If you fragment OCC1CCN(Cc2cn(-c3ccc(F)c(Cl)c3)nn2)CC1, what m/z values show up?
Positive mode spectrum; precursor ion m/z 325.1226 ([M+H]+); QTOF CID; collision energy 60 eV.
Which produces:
147.049(100) 128.108(96) 126.035(87) 146.041(57) 120.038(55) 128.991(42) 99.023(37) 182.017(36) 110.097(30) 154.041(27) 119.030(22) 83.050(14) 100.019(14) 108.984(14) 156.002(13) 108.082(10)
CCS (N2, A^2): 179.8
